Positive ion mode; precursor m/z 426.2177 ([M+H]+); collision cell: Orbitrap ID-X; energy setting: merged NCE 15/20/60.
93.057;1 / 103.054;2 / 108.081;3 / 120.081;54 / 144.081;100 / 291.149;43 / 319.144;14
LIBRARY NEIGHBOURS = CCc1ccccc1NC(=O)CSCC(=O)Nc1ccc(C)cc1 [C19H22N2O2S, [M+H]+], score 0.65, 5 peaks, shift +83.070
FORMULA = C27H27N3O2
FRAGMENTS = 319.144 C20H19N2O2+, 291.149 C19H19N2O+, 144.081 C10H10N+, 120.081 C8H10N+, 108.081 C7H10N+
RDBE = 16
CLASS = Carboxylic acids and derivatives / Amino acids, peptides, and analogues
SMILES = Cc1[nH]c2ccccc2c1CC(=O)NC(Cc1ccccc1)C(=O)N(C)c1ccccc1
NAME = pf74
